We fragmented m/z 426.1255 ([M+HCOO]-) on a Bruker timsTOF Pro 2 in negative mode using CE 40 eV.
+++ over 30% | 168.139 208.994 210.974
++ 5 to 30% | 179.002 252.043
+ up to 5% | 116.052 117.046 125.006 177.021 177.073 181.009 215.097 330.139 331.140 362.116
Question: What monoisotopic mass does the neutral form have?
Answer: 381.1278
Question: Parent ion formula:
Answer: C19H25ClN3O4S-
Question: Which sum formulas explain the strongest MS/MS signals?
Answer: 210.974 C8H4ClN2OS-, 208.994 C9H6ClN2S-, 168.139 C10H18NO-
Question: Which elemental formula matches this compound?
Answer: C18H24ClN3O2S
Question: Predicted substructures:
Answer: amide; pyridine; imidazole; aryl chloride
Question: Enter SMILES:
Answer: CC1CCCC(NC(=O)CS(=O)Cc2cn3cc(Cl)ccc3n2)C1C
Question: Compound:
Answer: 2-({6-chloroimidazo[1,2-a]pyridin-2-yl}methanesulfinyl)-N-(2,3-dimethylcyclohexyl)acetamide
